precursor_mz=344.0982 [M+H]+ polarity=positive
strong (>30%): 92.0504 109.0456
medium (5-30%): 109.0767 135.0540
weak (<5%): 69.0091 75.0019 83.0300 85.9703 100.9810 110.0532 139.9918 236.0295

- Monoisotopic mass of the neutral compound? 343.0903
- Molecular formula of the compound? C16H14FN5OS
- Fragment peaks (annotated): 135.0540 C7H7N2O+, 110.0532 C7H7F+, 109.0456 C7H6F+, 69.0091 C2HN2O+
- Determine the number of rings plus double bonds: 12
- What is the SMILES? O=C(NCc1ccccn1)Nc1nnc(Cc2cccc(F)c2)s1
- Instrument: Bruker timsTOF Pro 2
- CE: 60 eV
- CCS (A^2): 182.9
